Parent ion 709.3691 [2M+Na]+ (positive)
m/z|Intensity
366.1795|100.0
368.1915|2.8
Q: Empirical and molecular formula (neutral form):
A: C19H25N3O3
Q: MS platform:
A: Bruker timsTOF Pro 2
Q: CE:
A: 60 eV
Q: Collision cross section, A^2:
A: 263.9
